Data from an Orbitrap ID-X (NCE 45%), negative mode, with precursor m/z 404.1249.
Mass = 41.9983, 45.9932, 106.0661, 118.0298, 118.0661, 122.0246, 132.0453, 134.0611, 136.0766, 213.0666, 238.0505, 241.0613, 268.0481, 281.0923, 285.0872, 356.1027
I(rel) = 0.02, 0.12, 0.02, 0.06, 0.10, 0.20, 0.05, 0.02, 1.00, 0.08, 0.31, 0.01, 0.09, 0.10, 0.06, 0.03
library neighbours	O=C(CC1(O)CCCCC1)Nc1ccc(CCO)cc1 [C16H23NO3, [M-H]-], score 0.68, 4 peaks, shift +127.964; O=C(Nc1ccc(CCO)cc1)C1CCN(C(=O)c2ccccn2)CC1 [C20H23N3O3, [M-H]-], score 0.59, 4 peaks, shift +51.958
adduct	[M-H]-
formula	C22H19N3O5
fragments	238.0505 C14H8NO3-; 136.0766 C8H10NO-; 122.0246 C6H4NO2-; 118.0661 C8H8N-; 45.9932 NO2-
class	Benzene and substituted derivatives / Anilides
smiles	O=C(Nc1ccccc1C(=O)Nc1ccc(CCO)cc1)c1ccc([N+](=O)[O-])cc1
